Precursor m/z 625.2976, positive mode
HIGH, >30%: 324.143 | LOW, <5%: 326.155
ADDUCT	[2M+Na]+
FORMULA	C15H19N5O2
FRAGMENTS	324.143 C15H19N5NaO2+
INSTRUMENT	Bruker timsTOF Pro 2
COLLISION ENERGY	40 eV
CCS	240.0
